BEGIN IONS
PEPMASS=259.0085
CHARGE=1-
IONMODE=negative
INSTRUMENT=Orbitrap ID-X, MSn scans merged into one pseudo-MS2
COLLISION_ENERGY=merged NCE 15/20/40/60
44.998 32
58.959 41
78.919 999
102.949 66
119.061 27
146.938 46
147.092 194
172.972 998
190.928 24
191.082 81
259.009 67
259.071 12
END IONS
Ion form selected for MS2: [M-H]-. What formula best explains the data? C9H13BrN2O2. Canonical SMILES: Cc1nn(C(C)CC(=O)O)c(C)c1Br.
